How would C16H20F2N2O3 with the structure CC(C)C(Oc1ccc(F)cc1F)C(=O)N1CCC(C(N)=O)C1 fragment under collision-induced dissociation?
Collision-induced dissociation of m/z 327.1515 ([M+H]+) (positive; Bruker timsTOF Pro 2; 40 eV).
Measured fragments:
m/z: 185.0774; 183.1130; 169.1337; 166.0873; 143.0309; 141.0656; 129.0148; 124.1117; 124.0394; 115.0868; 101.0199; 98.0603; 96.0447; 86.0602; 70.0650; 69.0333
RA: 492; 850; 118; 107; 192; 96; 655; 76; 510; 951; 84; 999; 196; 136; 155; 106
